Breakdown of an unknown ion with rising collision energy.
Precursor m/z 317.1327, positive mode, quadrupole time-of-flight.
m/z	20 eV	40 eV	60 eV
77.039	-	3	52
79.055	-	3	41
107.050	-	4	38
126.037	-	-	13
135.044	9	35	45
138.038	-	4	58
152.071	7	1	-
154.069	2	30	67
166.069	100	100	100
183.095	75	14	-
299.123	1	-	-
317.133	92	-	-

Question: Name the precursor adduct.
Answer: [M+H]+
Question: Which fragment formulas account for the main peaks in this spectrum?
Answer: 183.095 C9H15N2S+, 166.069 C9H12NS+, 154.069 C8H12NS+, 138.038 C7H8NS+, 135.044 C8H7O2+, 126.037 C6H8NS+, 107.050 C7H7O+, 79.055 C6H7+
Question: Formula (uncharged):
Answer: C17H20N2O2S
Question: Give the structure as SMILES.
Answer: Cc1ccc(O)c(C(=O)NCCc2nc3c(s2)CCCC3)c1
